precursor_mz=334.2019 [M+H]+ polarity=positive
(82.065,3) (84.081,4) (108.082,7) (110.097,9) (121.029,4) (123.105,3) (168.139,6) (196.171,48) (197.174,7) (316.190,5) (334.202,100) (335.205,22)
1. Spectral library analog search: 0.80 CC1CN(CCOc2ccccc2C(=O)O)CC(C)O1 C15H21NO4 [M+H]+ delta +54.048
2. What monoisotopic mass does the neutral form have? 333.1940
3. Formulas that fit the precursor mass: C19H27NO4 (+1.8 ppm), C17H24FN5O (-5.6 ppm), C12H24FN7O3 (+6.5 ppm); 21 CHNOPSFCl formulas within 10 ppm
4. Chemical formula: C19H27NO4
5. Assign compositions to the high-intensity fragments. 316.190 C19H26NO3+; 196.171 C12H22NO+; 168.139 C10H18NO+; 110.097 C7H12N+; 108.082 C7H10N+
6. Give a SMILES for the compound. O=C(O)c1ccccc1OCCN1CCC(C2CCCCO2)CC1
7. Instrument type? Bruker timsTOF Pro 2
8. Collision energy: stepped 20/40/60 eV
9. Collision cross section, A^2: 180.2
